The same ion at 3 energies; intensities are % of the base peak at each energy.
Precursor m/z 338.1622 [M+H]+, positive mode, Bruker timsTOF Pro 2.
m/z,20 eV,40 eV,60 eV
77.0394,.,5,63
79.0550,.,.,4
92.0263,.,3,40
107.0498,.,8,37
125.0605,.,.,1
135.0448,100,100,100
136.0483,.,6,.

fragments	135.0448 C8H7O2+, 107.0498 C7H7O+, 77.0394 C6H5+
formula	C18H19N5O2
smiles	O=C(Nc1ccccc1-c1nnnn1C(C)C)c1ccc(OC)cc1
